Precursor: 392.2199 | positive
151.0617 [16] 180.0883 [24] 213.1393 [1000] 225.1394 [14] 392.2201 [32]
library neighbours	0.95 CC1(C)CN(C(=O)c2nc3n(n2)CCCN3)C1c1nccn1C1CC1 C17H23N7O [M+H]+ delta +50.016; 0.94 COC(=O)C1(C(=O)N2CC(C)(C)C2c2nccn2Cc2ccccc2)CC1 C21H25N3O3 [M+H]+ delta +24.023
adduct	[M+H]+
candidate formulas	C18H34FN3OS2 (-0.3 ppm), C21H25N7O (+1.4 ppm), C12H31ClFN7O4 (+4.1 ppm), C13H32F2N5O4P (-8.6 ppm), C11H28F3N9OS (+9.4 ppm); 57 CHNOPSFCl formulas within 10 ppm
formula	C21H25N7O
fragments	213.1393 C14H17N2+
smiles	c1cn(Cc2ccccc2)c(C2N(C(=O)c3nc4n(n3)CCCN4)CC2(C)C)n1
instrument	Bruker timsTOF Pro 2
collision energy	20 eV
ccs	201.4
